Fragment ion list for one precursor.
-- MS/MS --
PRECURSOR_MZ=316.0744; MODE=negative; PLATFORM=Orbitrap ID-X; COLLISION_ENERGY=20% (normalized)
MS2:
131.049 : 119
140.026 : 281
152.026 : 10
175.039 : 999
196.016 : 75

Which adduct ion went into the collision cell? [M-H]-
Parent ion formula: C17H15ClNO3-
Formula: C17H16ClNO3
Assigned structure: Cc1c(Cl)cccc1NC(CC(=O)c1ccccc1)C(=O)O
